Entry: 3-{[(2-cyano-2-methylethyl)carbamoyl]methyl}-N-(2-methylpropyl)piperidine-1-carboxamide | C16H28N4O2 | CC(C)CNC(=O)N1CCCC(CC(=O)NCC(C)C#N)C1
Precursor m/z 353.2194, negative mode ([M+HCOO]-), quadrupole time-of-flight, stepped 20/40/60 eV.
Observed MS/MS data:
large (> 30 %): 141.1035 [C7H13N2O-] 208.1449 [C11H18N3O-] 240.1715 [C12H22N3O2-] 307.2125 [C16H27N4O2-]
